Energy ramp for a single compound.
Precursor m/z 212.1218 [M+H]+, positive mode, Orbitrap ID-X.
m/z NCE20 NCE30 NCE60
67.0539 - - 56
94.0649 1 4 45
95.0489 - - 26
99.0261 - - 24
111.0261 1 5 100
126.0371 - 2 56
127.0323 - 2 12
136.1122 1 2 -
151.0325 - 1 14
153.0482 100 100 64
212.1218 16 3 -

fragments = 153.0482 C7H9N2S+; 151.0325 C7H7N2S+; 127.0323 C5H7N2S+; 126.0371 C6H8NS+; 67.0539 C5H7+
formula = C10H17N3S
name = pramipexole
smiles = CCCNC1CCc2nc(N)sc2C1
